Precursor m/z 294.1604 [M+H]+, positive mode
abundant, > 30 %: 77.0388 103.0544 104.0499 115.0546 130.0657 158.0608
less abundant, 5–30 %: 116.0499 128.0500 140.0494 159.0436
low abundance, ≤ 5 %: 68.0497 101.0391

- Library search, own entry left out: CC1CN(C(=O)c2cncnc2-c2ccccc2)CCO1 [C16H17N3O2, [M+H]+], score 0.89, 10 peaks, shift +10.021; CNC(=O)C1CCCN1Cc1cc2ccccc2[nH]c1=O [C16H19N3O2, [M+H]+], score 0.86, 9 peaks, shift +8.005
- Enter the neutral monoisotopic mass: 293.1528
- Formula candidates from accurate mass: C18H19N3O (+1.1 ppm), C17H24ClNO (-5.2 ppm), C13H19F4N3 (+5.5 ppm), C12H24ClN3O3 (+8.5 ppm); 16 CHNOPSFCl formulas within 10 ppm
- Provide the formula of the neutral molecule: C18H19N3O
- Assign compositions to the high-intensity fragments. 159.0436 C8H5N3O+, 140.0494 C10H6N+, 104.0499 C7H6N+, 77.0388 C6H5+, 68.0497 C4H6N+
- Structural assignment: N1(C(=O)c2cncnc2-c2ccccc2)CCC(C2CC2)C1
- Which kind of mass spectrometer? Bruker timsTOF Pro 2
- Collision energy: 60 eV
- CCS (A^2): 173.4
